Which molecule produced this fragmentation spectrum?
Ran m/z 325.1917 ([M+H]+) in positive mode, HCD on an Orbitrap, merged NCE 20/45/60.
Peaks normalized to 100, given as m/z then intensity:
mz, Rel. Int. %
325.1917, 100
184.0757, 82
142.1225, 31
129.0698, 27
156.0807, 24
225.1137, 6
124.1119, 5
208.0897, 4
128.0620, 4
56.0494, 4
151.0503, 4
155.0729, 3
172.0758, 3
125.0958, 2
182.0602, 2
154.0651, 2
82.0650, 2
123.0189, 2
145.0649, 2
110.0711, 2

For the [M+H]+ case the neutral comes to 325.1917 - 1.0073 = 324.1844 Da.
The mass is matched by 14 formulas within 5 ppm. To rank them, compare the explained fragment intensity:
C20H24N2O2 +2.0 ppm, 94%
C10H22F2N8O2 +3.2 ppm, 79%
C11H26FN6O2P +1.6 ppm, 69%
C15H25ClN6 +4.6 ppm, 62%
C17H25FN2O3 -1.5 ppm, 41%
Since C20H24N2O2 explains more fragment intensity than any rival, it was chosen (+2.0 ppm, RDBE 10).
The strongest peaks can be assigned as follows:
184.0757 C12H10NO+, loss of C8H15NO
156.0807 C11H10N+, loss of C9H15NO2
155.0729 C11H9N+, loss of C9H16NO2
142.1225 C8H16NO+, loss of C12H9NO
124.1119 C8H14N+, loss of C12H11NO2
56.0494 C3H6N+, loss of C17H19NO2
Final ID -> CCC1(CO)CCN(C(=O)c2cncc(-c3ccccc3)c2)CC1 | C20H24N2O2
